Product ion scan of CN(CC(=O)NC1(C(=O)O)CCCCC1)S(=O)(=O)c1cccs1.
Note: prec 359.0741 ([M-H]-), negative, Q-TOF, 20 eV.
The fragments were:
<peaks>
m/z 82.997 (10) [C4H3S-]
m/z 142.087 (4) [C7H12NO2-]
m/z 146.958 (100) [C4H3O2S2-]
m/z 211.109 (14) [C10H15N2O3-]
m/z 359.075 (32) [C14H19N2O5S2-]
</peaks>
